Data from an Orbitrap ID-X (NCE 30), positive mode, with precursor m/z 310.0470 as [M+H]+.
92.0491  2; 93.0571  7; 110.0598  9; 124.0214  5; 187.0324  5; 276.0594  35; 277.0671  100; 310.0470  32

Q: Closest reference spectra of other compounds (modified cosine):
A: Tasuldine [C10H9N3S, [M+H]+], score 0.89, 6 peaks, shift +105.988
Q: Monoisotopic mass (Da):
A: 309.0394
Q: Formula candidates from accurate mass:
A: C16H11N3S2 (+0.9 ppm), C8H12F5N3S2 (+1.4 ppm), C15H13ClFNOS (+2.2 ppm), C6H14Cl2FN5O4 (-3.1 ppm), C7H18Cl2N3O4P (-4.8 ppm); 32 CHNOPSFCl formulas within 5 ppm
Q: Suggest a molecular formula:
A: C16H11N3S2
Q: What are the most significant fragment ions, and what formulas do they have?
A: 187.0324 C10H7N2S+, 124.0214 C6H6NS+, 93.0571 C6H7N+
Q: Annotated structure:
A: N#Cc1ccc(-c2cccs2)nc1SCc1ccccn1
Q: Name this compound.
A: 2-[(2-pyridinylmethyl)sulfanyl]-6-(2-thienyl)nicotinonitrile
